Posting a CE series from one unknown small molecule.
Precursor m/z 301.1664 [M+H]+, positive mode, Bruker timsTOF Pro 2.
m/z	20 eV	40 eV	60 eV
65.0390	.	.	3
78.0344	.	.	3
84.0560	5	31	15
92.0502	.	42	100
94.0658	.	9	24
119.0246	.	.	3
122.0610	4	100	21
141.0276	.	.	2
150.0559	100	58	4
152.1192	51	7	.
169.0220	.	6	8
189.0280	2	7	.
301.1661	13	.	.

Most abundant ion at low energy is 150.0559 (C8H8NO2+); at high energy it is 92.0502 (C6H6N+).
fragments: 152.1192 C8H14N3+, 150.0559 C8H8NO2+, 122.0610 C7H8NO+, 94.0658 C6H8N+, 92.0502 C6H6N+, 84.0560 C3H6N3+
formula: C16H20N4O2
smiles: O=C(Cn1cccc(C)c1=O)Nc1ccnn1C1CCCC1
